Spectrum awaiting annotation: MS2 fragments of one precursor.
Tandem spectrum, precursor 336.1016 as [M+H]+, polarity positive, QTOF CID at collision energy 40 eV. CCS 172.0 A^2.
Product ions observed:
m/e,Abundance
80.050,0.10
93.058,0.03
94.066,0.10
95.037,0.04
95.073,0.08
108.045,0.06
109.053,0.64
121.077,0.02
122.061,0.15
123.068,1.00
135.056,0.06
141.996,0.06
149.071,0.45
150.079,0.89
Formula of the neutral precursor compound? C15H17N3O4S
What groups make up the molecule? aniline nitrogen; sulfonamide; pyridine
Structure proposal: CCOc1ccncc1S(=O)(=O)N1CCOc2ncc(C)cc21
